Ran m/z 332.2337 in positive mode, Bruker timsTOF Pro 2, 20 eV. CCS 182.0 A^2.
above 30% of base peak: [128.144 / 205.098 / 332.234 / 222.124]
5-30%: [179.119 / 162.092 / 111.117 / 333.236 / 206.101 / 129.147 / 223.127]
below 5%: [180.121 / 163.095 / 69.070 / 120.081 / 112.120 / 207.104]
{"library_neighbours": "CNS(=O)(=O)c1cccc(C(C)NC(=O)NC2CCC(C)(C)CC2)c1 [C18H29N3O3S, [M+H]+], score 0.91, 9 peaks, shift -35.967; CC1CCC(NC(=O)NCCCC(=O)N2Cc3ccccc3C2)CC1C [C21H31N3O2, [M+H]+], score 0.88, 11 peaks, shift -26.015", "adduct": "[M+H]+", "candidate_formulas": "C19H29N3O2 (+1.3 ppm), C16H30FN3O3 (-2.1 ppm), C18H34ClNO2 (-4.2 ppm), C14H29F4N3O (+5.3 ppm), C16H33N3O2S (-8.8 ppm); 13 CHNOPSFCl formulas within 10 ppm", "formula": "C19H29N3O2", "fragments": "222.124 C11H16N3O2+, 205.098 C11H13N2O2+, 128.144 C8H18N+", "rdbe": "7", "smiles": "CC(=O)Nc1ccc(CCNC(=O)NC2CC(C)CC(C)C2)cc1"}
